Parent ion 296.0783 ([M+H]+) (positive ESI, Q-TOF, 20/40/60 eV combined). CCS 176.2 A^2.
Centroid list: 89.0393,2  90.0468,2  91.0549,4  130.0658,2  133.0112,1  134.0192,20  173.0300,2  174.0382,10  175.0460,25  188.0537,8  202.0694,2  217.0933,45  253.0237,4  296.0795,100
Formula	C14H17NO2S2
Smiles	CCCCc1nc(-c2ccc(S(C)(=O)=O)cc2)cs1
